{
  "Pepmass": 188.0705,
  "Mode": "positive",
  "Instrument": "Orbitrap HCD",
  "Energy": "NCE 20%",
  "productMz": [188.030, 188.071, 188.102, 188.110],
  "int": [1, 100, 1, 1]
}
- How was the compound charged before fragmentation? [M+H]+
- Which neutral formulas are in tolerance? C11H9NO2 (-0.6 ppm), C6H10ClN5 (+4.0 ppm)
- Which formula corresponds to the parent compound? C11H9NO2
- Calc. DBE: 8
